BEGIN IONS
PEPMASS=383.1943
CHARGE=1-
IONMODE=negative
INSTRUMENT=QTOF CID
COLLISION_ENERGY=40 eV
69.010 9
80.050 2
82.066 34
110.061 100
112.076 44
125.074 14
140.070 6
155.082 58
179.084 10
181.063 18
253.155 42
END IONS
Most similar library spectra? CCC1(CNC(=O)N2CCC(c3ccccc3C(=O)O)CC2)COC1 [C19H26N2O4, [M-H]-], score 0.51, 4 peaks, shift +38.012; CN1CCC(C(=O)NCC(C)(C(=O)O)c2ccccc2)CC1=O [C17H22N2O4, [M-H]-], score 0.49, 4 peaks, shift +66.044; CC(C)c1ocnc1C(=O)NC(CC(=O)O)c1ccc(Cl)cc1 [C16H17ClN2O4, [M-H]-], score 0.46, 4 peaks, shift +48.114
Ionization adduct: [M+HCOO]-
Neutral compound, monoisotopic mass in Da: 338.1954
Suggest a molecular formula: C16H26N4O4
Predicted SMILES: Cc1noc(C(NC(=O)NCC2CCCCO2)C2CCOCC2)n1
